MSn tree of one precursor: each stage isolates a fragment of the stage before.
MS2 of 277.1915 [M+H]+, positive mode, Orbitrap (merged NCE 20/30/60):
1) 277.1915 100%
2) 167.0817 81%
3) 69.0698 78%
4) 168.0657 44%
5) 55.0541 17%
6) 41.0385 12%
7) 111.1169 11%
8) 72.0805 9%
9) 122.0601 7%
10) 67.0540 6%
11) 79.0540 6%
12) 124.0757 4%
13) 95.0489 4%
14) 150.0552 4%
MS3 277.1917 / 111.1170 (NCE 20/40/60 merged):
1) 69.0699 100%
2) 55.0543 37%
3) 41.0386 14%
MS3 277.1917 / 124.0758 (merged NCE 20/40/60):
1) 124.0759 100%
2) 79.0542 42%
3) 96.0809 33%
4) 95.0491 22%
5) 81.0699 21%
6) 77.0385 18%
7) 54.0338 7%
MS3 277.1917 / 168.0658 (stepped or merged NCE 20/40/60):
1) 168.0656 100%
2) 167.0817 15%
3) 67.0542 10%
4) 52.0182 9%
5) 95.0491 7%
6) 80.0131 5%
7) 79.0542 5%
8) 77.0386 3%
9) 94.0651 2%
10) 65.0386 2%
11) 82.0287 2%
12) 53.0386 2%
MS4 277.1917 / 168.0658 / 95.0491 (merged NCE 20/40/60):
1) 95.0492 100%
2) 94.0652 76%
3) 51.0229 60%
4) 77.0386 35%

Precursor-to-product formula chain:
C16H25N2O2+, minus C8H10N2O2 gives C8H15+
C16H25N2O2+, minus C9H15NO gives C7H10NO+
Q: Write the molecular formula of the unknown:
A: C16H24N2O2
Q: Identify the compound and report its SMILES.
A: CC1CCCCC1CNC(=O)c1noc2c1CCCC2
